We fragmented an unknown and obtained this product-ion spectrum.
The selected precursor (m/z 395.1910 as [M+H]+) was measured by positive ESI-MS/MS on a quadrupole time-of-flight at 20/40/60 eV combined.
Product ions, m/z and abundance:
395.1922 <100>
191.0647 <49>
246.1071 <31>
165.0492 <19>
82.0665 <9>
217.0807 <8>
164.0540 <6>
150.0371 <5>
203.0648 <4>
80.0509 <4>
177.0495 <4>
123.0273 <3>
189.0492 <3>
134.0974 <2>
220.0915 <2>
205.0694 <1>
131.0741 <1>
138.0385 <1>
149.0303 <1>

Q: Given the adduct [M+H]+, what is the neutral mass? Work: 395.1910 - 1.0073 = 394.1837 Da.
Mass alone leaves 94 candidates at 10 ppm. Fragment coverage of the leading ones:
C11H23FN10O5 +0.1 ppm, 88%
C19H27FN4O2S -0.4 ppm, 91%
C22H26N4OS +2.5 ppm, 89%
C14H22N10O4 +3.0 ppm, 86%
Both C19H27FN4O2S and C22H26N4OS rationalize the MS/MS pattern to the same extent, and the correct formula is C22H26N4OS (+2.5 ppm, RDBE 12).
Fragment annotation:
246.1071 C13H16N3S+, loss of C9H11NO
217.0807 C12H13N2S+, loss of C10H14N2O
203.0648 C11H11N2S+, loss of C11H16N2O
191.0647 C10H11N2S+, loss of C12H16N2O
177.0495 C9H9N2S+, loss of C13H18N2O
165.0492 C8H9N2S+, loss of C14H18N2O
150.0371 C8H8NS+, loss of C14H19N3O
82.0665 C5H8N+, loss of C17H19N3OS
80.0509 C5H6N+, loss of C17H21N3OS
Fragment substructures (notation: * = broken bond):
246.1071 *CN1CCN(c2nc3cc(C)ccc3s2)CC1
217.0807 *CCN(CC*)c1nc2cc(C)ccc2s1
165.0492 *N(*)c1nc2cc(C)ccc2s1
150.0371 *c1nc2cc(C)ccc2s1
Name: N-(2,6-dimethylphenyl)-2-[4-(5-methyl-1,3-benzothiazol-2-yl)piperazin-1-yl]acetamide; Formula: C22H26N4OS; SMILES: Cc1ccc2sc(N3CCN(CC(=O)Nc4c(C)cccc4C)CC3)nc2c1
